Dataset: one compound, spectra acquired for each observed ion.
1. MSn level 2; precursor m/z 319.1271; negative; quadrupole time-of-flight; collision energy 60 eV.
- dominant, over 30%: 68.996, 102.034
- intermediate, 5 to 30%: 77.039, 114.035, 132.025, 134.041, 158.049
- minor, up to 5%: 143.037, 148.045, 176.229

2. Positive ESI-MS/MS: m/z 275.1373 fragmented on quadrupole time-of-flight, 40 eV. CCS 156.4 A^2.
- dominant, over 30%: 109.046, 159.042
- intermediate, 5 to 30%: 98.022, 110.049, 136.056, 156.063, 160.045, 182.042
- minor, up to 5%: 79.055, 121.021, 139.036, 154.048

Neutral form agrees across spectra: 274.1289 from 319.1271 as [M+HCOO]-; 274.1300 from 275.1373 as [M+H]+.
What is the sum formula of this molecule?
C13H17F3N2O
Peak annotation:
from the [M+H]+ precursor, 182.042 C9H6F2NO+; 159.042 C8H6F3+; 139.036 C8H5F2+; 121.021 C3H3F2N2O+; 98.022 C2H3F3N+
What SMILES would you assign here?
CCC(C)NC(=O)NC(c1ccccc1)C(F)(F)F
